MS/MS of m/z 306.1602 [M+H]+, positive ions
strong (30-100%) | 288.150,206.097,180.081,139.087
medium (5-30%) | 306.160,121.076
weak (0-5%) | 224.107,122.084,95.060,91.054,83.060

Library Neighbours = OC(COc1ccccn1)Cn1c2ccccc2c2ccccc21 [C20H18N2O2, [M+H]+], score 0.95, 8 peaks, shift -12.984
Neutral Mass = 305.1528
Candidate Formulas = C19H19N3O (+0.4 ppm), C11H20F5N3O (+0.9 ppm), C7H22F2N7O2P (-3.7 ppm); 10 CHNOPSFCl formulas within 5 ppm
Formula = C19H19N3O
Smiles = Cc1ccn(CC(O)Cn2c3ccccc3c3ccccc32)n1
Instrument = Orbitrap ID-X
Collision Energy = 30% (normalized)
